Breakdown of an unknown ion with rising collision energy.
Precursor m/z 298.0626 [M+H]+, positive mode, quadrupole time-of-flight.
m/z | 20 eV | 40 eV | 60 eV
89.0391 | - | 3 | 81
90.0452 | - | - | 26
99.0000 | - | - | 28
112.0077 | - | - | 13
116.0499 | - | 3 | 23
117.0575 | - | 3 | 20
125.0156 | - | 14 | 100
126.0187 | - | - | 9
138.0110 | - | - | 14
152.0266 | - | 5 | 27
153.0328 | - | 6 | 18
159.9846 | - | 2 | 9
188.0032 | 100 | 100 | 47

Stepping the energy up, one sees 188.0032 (C8H8Cl2N+) lose its lead to 125.0156 (C7H6Cl+).
fragments	188.0032 C8H8Cl2N+, 152.0266 C8H7ClN+, 138.0110 C7H5ClN+, 125.0156 C7H6Cl+, 117.0575 C8H7N+, 116.0499 C8H6N+, 89.0391 C7H5+
formula	C12H13Cl2N5
smiles	Cc1cc(Cl)c(NCc2nnnn2C2CC2)cc1Cl
